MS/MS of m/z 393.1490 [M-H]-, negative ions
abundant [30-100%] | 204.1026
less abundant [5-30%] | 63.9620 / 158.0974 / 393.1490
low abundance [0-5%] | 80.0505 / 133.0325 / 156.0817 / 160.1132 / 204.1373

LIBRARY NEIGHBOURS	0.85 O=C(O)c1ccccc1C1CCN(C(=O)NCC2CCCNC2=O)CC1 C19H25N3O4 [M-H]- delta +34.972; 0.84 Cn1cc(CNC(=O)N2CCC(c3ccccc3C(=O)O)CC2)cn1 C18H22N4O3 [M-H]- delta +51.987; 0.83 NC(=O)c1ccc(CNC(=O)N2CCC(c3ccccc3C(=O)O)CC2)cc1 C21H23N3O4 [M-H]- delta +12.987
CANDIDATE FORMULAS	C19H26N2O5S (+0.1 ppm), C12H23FN8O4S (+4.0 ppm), C17H31O6PS (-4.1 ppm); 70 CHNOPSFCl formulas within 5 ppm
FORMULA	C19H26N2O5S
GROUPS	carboxylic acid; sulfone; urea; benzene ring; piperidine
SMILES	O=C(O)c1ccccc1C1CCN(C(=O)NCC2CCCCS2(=O)=O)CC1
INSTRUMENT	Orbitrap ID-X, MSn scans merged into one pseudo-MS2
COLLISION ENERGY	NCE 20/30/40/60 merged
